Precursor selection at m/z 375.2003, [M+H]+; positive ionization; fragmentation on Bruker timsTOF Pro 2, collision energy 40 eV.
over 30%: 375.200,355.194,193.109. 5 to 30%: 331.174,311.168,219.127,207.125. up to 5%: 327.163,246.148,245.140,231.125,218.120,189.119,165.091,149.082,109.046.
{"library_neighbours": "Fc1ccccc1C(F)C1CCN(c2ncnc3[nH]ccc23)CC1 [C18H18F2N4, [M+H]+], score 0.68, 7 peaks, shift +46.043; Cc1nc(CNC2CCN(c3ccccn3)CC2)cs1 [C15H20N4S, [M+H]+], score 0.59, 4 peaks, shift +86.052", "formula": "C20H24F2N4O", "fragments": "355.194 C20H24FN4O+, 331.174 C18H21F2N4+, 246.148 C13H18N4O+, 207.125 C10H15N4O+, 193.109 C9H13N4O+, 165.091 C8H11N3O+", "smiles": "Fc1ccccc1C(F)C1CCN(c2cc(N3CCOCC3)ncn2)CC1", "name": "4-(6-{4-[fluoro(2-fluorophenyl)methyl]piperidin-1-yl}pyrimidin-4-yl)morpholine"}
